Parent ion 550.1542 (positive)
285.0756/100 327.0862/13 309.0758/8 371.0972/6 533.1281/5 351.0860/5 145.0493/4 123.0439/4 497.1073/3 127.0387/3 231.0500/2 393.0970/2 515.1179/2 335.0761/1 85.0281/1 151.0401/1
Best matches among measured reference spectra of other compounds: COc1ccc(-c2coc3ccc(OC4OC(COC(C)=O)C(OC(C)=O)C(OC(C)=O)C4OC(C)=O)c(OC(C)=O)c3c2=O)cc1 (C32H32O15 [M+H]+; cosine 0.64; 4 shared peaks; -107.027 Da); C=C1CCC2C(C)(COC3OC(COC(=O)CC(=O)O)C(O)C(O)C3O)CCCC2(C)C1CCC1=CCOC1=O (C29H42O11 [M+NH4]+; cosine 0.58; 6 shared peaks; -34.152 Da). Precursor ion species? [M+NH4]+. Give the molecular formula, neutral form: C25H24O13. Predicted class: Isoflavonoids / Furanoisoflavonoids. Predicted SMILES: O=C(O)CC(=O)OCC1OC(Oc2ccc3c(c2)OCC2c4cc5c(cc4OC32)OCO5)C(O)C(O)C1O. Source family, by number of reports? Fabaceae. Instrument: Orbitrap ID-X. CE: NCE 15%.
